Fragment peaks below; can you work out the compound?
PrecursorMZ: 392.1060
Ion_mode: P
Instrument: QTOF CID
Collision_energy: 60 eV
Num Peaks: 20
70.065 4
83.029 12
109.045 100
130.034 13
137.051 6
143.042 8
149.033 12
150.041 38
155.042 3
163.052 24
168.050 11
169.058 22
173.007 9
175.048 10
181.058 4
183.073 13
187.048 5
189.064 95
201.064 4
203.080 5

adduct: [M+H]+
neutral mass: 391.0978
precursor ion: C16H18F4N3O2S+
fragments: 173.007 C7H6FO2S+, 149.033 C5H4F3N2+, 109.045 C7H6F+
diagnostic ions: 109.045 = fluorobenzyl
formula: C16H17F4N3O2S
rdbe: 8
groups: sulfonamide; benzene ring; imidazole; trifluoromethyl; aryl fluoride
smiles: Cc1ccc(S(=O)(=O)NCC2CCc3nc(C(F)(F)F)cn3C2)cc1F
